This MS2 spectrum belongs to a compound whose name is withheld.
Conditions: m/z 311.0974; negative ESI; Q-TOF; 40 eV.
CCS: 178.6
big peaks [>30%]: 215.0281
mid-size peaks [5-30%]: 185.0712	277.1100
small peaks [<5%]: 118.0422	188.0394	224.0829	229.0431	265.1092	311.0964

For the [M-H]- case the neutral comes to 311.0974 + 1.0073 = 312.1047 Da.
formula_candidates=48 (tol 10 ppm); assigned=C16H16N4OS; error=+0.6 ppm; rdbe=11
Which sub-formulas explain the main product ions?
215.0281 C11H7N2OS-, loss of C5H8N2
185.0712 C11H9N2O-, loss of C5H6N2S
Result: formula C16H16N4OS, SMILES Cc1c(-c2ccccc2)[nH]c(SCc2nccn2C)nc1=O
